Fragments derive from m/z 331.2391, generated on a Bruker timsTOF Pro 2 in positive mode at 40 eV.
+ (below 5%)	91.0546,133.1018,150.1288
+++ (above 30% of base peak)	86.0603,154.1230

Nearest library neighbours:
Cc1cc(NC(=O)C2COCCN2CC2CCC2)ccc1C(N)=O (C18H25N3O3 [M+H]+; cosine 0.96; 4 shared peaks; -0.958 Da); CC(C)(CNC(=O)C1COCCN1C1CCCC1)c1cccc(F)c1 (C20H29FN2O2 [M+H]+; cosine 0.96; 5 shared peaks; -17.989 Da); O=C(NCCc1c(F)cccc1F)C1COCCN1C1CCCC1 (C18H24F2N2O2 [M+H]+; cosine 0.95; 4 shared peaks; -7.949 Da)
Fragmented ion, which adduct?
[M+H]+
Write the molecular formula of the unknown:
C20H30N2O2
Any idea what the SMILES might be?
CC(C)(CNC(=O)C1COCCN1C1CCCC1)c1ccccc1
